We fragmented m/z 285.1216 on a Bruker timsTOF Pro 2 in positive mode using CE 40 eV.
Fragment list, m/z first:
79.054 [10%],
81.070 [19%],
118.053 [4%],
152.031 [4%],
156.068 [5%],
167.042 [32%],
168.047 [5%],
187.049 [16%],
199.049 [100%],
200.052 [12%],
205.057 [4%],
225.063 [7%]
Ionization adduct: [M+H]+
Give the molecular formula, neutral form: C14H15F3N2O
Fragment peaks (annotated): 225.063 C11H8F3N2+; 199.049 C9H6F3N2+; 187.049 C8H6F3N2+; 81.070 C6H9+; 79.054 C6H7+
Identify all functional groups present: alcohol, aniline nitrogen, nitrile, benzene ring, trifluoromethyl
Tentative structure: N#Cc1ccc(NC2CCCCC2O)cc1C(F)(F)F
